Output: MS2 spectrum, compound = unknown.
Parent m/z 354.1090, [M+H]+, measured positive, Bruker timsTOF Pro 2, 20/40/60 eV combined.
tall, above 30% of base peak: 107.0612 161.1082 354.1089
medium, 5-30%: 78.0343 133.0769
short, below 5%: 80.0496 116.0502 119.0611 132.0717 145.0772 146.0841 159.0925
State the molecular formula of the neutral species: C16H17F2N3O2S
Best-matching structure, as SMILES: O=S(=O)(NC1CCN(c2ccccn2)CC1)c1c(F)cccc1F
Compound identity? 2,6-difluoro-N-[1-(pyridin-2-yl)piperidin-4-yl]benzene-1-sulfonamide
